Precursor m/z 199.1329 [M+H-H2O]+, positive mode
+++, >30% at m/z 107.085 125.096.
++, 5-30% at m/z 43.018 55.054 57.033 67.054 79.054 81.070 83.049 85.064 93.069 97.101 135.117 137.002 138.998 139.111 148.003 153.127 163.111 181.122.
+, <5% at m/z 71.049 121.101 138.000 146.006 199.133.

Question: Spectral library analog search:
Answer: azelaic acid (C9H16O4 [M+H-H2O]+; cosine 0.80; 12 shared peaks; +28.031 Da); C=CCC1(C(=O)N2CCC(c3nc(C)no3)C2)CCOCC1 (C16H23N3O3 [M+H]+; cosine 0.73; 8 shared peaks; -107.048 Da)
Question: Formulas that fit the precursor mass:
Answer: C11H20O4 (+0.1 ppm)
Question: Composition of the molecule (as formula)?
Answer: C11H20O4
Question: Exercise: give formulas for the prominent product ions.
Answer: 125.096 C8H13O+; 107.085 C8H11+; 81.070 C6H9+
Question: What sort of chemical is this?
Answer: Organoheterocyclic compounds / Oxolanes
Question: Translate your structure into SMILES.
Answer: CCC(O)CC1CCC(C(C)C(=O)O)O1
Question: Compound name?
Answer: Homononactinic acid
Question: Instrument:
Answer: Orbitrap ID-X
Question: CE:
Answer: NCE 15
